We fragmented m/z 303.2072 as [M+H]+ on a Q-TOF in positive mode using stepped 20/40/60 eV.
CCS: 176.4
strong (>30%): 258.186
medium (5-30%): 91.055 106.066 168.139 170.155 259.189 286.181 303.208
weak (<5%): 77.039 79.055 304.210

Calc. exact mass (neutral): 302.1994
Deduce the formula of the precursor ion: C18H27N2O2+
Which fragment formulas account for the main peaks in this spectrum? 258.186 C17H24NO+; 106.066 C7H8N+; 91.055 C7H7+
Write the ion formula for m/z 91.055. C7H7+
Detected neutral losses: CH3NO (formamide (or NH3 + CO)) to 258.186
Which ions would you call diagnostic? 91.055 = benzyl/tropylium
What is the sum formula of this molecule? C18H26N2O2
Q: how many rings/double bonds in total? 7
Groups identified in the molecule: amide, primary amine, benzene ring, piperidine
Please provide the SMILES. C(=O)(C(N)c1ccccc1)N1CCC(C2CCOCC2)CC1
